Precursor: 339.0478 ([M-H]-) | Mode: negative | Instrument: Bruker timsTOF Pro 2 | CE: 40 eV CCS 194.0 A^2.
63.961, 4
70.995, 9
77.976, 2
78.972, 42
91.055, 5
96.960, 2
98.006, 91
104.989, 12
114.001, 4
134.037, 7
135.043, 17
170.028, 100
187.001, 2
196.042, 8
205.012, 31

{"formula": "C14H16N2O4S2", "rdbe": "8", "smiles": "Cc1csc(C(C)NS(=O)(=O)Cc2ccc(C(=O)O)cc2)n1"}
